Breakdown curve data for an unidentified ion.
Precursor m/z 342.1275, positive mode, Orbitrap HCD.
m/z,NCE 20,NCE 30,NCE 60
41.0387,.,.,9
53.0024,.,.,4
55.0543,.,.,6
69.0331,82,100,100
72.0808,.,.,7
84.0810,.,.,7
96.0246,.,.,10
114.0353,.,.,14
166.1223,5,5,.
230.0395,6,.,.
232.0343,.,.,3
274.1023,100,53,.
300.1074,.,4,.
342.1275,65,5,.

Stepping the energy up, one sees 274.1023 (C11H17FN3O2S+) lose its lead to 69.0331 (C4H5O+).
{"adduct": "[M+H]+", "fragments": "274.1023 C11H17FN3O2S+; 69.0331 C4H5O+", "formula": "C15H20FN3O3S", "smiles": "CC1(C)CN(C(=O)C2CC2)CCN1S(=O)(=O)c1cncc(F)c1"}
